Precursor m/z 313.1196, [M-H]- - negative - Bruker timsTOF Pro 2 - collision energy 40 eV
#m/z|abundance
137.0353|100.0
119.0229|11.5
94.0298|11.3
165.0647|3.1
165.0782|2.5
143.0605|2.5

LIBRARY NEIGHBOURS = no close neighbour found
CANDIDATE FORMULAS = C17H18N2O4 (+0.7 ppm), C14H25ClF2OS (-4.4 ppm), C18H19FN2S (+5.0 ppm), C12H24FO6P (-8.2 ppm), C13H24ClFO5 (-8.8 ppm); 50 CHNOPSFCl formulas within 10 ppm
FORMULA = C17H18N2O4
FRAGMENTS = 165.0647 C8H9N2O2-; 137.0353 C6H5N2O2-; 119.0229 C6H3N2O-; 94.0298 C5H4NO-
SMILES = c1ccnc(OCC)c1C(=O)NC(CC(=O)O)c1ccccc1
